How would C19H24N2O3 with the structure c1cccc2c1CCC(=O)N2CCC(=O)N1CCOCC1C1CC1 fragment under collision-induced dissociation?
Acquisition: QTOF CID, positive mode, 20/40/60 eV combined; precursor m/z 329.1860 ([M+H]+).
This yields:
**abundant** 132.081 / 160.076 / 202.087
**less abundant** 98.060 / 117.058 / 148.076 / 182.118 / 329.186
**low abundance** 105.070 / 115.055 / 130.065 / 245.129
CCS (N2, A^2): 180.5
